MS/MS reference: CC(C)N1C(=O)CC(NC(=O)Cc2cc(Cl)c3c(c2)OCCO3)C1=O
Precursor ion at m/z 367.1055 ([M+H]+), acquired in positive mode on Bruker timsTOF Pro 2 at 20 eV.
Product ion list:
large [>30%]: 157.098, 183.021. medium [5-30%]: 367.108, 238.026. small [<5%]: 115.051, 159.101.
CCS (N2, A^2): 188.6
